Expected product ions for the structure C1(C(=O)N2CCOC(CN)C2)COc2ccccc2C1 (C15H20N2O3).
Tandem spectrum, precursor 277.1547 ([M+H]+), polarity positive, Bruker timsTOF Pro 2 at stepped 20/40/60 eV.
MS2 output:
low [0-5%]: 74.061 [C3H8NO+]	88.076 [C4H10NO+]	161.060 [C10H9O2+]	204.102 [C12H14NO2+]	222.113 [C12H16NO3+]	247.144 [C14H19N2O2+] | mid [5-30%]: 77.039 [C6H5+]	79.055 [C6H7+]	100.076 [C5H10NO+]	103.055 [C8H7+]	117.103 [C5H13N2O+]	260.129 [C15H18NO3+] | high [30-100%]: 105.070 [C8H9+]	133.065 [C9H9O+]	277.155 [C15H21N2O3+]
CCS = 158.0
